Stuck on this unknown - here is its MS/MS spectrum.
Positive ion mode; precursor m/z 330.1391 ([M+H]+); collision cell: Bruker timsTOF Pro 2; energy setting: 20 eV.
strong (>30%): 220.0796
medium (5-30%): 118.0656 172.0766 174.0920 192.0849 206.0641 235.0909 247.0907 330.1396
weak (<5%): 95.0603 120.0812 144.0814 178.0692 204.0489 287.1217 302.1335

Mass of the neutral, [M+H]+ basis: 330.1391 - 1.0073 = 329.1318 Da
Searched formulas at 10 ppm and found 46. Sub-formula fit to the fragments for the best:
C13H20FN5O2S -1.1 ppm, 100%
C16H19N5OS +2.4 ppm, 100%
C14H24N3O2PS -2.6 ppm, 100%
C13H17F2N5O3 +5.7 ppm, 99%
Coverage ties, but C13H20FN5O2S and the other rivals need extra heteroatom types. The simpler C16H19N5OS is right (+2.4 ppm; RDBE 10).
Peak-by-peak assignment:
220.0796 C12H14NOS+, loss of C4H6N4
206.0641 C11H12NOS+, loss of C5H8N4
192.0849 C11H14NS+, loss of C5H6N4O
174.0920 C11H12NO+, loss of C5H8N4S
172.0766 C11H10NO+, loss of C5H10N4S
118.0656 C8H8N+, loss of C8H12N4OS
Q: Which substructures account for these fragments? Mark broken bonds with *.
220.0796 *CSC1CCN(c2ccc(C)cc2)C1=O
206.0641 *SC1CCN(c2ccc(C)cc2)C1=O
174.0920 *C1CCN(c2ccc(C)cc2)C1=O
172.0766 *C1CCN(c2ccc(C)cc2)C1=O
We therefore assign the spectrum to Cc1ccc(N2CCC(SCc3nnnn3C3CC3)C2=O)cc1, a compound of formula C16H19N5OS.
